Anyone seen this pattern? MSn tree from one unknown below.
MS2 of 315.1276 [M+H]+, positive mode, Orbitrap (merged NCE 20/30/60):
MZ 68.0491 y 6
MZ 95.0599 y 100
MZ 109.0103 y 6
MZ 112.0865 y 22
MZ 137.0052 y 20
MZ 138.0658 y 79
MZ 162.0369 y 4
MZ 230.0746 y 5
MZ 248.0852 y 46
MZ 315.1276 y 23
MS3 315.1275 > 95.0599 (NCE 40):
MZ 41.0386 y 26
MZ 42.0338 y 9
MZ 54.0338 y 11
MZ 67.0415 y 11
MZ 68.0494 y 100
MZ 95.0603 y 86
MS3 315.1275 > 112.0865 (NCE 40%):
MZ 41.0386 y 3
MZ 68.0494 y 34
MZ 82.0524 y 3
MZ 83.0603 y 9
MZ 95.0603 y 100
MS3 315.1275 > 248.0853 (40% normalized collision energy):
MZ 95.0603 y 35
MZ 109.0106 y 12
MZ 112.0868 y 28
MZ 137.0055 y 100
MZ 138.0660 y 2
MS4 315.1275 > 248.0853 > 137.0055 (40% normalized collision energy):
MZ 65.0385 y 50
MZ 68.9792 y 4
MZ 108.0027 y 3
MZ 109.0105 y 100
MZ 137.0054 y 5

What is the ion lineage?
C16H19N4OS+ -(C11H12N2OS)-> C5H7N2+
C16H19N4OS+ -(C11H9NOS)-> C5H10N3+
C16H19N4OS+ -(C4H5N)-> C12H14N3OS+ -(C5H9N3)-> C7H5OS+
1. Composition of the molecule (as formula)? C16H18N4OS
2. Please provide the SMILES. n1c[nH]c(CCNC(=O)CC(c2ccsc2)n2cccc2)c1
